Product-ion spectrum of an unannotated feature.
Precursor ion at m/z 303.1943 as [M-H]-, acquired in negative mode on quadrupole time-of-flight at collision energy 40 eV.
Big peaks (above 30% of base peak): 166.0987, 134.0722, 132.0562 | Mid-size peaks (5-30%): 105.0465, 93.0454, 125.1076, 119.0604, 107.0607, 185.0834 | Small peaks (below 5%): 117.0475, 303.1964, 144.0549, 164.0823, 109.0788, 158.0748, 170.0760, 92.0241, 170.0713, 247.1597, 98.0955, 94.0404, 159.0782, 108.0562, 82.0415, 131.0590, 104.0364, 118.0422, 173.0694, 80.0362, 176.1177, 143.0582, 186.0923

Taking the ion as [M-H]-, the neutral mass is 303.1943 + 1.0073 = 304.2016 Da.
10 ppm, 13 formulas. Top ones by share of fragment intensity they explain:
C15H24N6O +1.4 ppm, 94%
C12H25FN6O2 -2.4 ppm, 81%
C13H29N4O2P -4.1 ppm, 57%
C19H28O3 -7.5 ppm, 63%
C12H28N6OS -9.7 ppm, 48%
C15H24N6O accounts for the largest share of fragment intensity and is selected (+1.4 ppm, RDBE 7).
Identify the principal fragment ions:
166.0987 C8H12N3O-, loss of C7H11N3
144.0549 C8H6N3-, loss of C7H17N3O
134.0722 C7H8N3-, loss of C8H15N3O
132.0562 C7H6N3-, loss of C8H17N3O
125.1076 C7H13N2-, loss of C8H10N4O
119.0604 C7H7N2-, loss of C8H16N4O
107.0607 C6H7N2-, loss of C9H16N4O
105.0465 C6H5N2-, loss of C9H18N4O
93.0454 C5H5N2-, loss of C10H18N4O
The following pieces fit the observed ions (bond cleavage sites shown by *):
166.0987 *N1CC(OC)CC1c1ncc[nH]1
134.0722 *C1CC(c2ncc[nH]2)N(*)C1
132.0562 *C1CC(c2ncc[nH]2)N(*)C1
93.0454 *CC(*)c1ncc[nH]1
Annotation: COC1CC(c2ncc[nH]2)N(Cc2cn(C(C)(C)C)nn2)C1, C15H24N6O
